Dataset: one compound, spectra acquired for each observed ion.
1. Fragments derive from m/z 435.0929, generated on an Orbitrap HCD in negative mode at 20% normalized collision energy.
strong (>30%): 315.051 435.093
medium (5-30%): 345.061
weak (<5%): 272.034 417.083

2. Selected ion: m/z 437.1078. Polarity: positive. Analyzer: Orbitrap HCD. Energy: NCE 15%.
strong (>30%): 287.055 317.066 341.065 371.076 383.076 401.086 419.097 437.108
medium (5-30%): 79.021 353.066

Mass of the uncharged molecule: 436.1002 from 435.0929 as [M-H]-; 436.1005 from 437.1078 as [M+H]+.
- Which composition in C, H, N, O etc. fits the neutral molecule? C20H20O11
- Annotated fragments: from the [M+H]+ precursor, 419.097 C20H19O10+; 401.086 C20H17O9+; 371.076 C19H15O8+; 341.065 C18H13O7+; 317.066 C16H13O7+
- Translate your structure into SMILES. COc1cc2c(=O)c3c(O)c(C4OC(CO)C(O)C(O)C4O)c(O)cc3oc2cc1O
- Chemical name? 7-O-Methylmangiferin
